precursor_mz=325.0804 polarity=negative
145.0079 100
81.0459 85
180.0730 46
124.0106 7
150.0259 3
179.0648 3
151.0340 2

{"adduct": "[M-H]-", "neutral_mass": "326.0871", "candidate_formulas": "C20H16ClFO (+0.9 ppm), C13H18N4O2S2 (+1.7 ppm), C11H15N6O4P (-4.8 ppm), C13H13ClF2N6 (+5.7 ppm); 80 CHNOPSFCl formulas within 10 ppm", "formula": "C13H18N4O2S2", "fragments": "180.0730 C9H12N2S-; 145.0079 C4H5N2O2S-; 81.0459 C4H5N2-", "smiles": "CCC1CCc2nc(NS(=O)(=O)c3cnn(C)c3)sc2C1", "instrument": "Bruker timsTOF Pro 2", "collision_energy": "40 eV", "ccs": "179.8"}
